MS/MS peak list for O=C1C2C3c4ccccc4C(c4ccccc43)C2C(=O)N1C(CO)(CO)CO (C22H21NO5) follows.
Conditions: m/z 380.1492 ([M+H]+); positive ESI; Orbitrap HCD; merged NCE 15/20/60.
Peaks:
69.0332 5.5 | 98.0231 6.9 | 110.0233 19.7 | 136.0390 80.5 | 138.0548 8.2 | 184.0605 100.0 | 362.1385 89.4 | 380.1505 8.1
